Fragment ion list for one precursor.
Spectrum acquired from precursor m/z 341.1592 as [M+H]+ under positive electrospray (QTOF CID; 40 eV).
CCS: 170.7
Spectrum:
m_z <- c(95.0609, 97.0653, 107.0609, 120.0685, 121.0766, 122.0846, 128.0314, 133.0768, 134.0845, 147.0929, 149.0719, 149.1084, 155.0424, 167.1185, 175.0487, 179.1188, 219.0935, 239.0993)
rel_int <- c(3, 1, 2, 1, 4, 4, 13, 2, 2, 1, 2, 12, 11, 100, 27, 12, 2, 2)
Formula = C16H19F3N4O
Smiles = Cn1ccnc1C1OCCCC1CNc1ncccc1C(F)(F)F
